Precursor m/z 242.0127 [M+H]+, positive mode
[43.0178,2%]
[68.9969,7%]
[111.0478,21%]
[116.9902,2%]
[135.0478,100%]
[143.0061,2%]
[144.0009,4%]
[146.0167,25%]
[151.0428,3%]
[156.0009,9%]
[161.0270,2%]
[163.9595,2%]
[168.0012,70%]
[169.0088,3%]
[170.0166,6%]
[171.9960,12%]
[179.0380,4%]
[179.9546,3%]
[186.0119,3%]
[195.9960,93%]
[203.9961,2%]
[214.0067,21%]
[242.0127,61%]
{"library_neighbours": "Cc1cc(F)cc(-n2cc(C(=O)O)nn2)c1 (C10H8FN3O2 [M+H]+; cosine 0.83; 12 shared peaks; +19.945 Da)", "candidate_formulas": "C9H5ClFN3O2 (0.0 ppm), C7HF2N5O3 (+2.8 ppm), C9H7NO5S (+3.9 ppm), C12H4ClN3O (+4.7 ppm); 13 CHNOPSFCl formulas within 5 ppm", "formula": "C9H5ClFN3O2", "rdbe": "8", "smiles": "O=C(O)c1cn(-c2cccc(Cl)c2F)nn1", "instrument": "Orbitrap ID-X", "collision_energy": "NCE 20"}
